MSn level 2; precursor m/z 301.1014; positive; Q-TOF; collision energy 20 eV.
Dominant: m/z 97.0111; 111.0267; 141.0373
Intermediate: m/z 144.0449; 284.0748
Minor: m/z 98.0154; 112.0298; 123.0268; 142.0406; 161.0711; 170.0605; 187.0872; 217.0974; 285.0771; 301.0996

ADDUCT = [M+H]+
NEUTRAL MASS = 300.0932
PRECURSOR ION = C16H17N2O2S+
FRAGMENTS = 284.0748 C16H14NO2S+; 161.0711 C9H9N2O+; 144.0449 C9H6NO+; 141.0373 C7H9OS+; 123.0268 C7H7S+; 111.0267 C6H7S+; 97.0111 C5H5S+
NEUTRAL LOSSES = H3N (ammonia) to 284.0748
FORMULA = C16H16N2O2S
RDBE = 10
GROUPS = amide, alcohol, benzene ring, indole, thiophene
SMILES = O=C(NC(CCO)c1cccs1)c1cccc2cc[nH]c12
